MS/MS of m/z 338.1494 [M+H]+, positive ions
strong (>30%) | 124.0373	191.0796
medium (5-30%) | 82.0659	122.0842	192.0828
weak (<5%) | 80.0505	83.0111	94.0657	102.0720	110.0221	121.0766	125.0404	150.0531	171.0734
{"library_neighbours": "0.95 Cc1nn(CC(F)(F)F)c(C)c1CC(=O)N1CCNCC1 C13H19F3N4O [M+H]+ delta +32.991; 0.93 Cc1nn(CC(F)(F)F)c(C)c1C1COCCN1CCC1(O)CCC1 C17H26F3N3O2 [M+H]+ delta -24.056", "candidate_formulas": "C15H23F3NO2P (+0.8 ppm), C14H20ClN7O (+1.0 ppm), C14H19F4N3O2 (+2.3 ppm), C12H24F4NO3P (-2.6 ppm), C18H24ClNO3 (-7.0 ppm); 50 CHNOPSFCl formulas within 10 ppm", "formula": "C14H19F4N3O2", "fragments": "191.0796 C8H10F3N2+, 122.0842 C7H10N2+, 94.0657 C6H8N+, 83.0111 C2H2F3+, 82.0659 C5H8N+", "smiles": "Cc1nn(CC(F)(F)F)c(C)c1CC(=O)N1CC(F)CC1CO", "instrument": "Bruker timsTOF Pro 2", "collision_energy": "60 eV", "ccs": "175.3"}
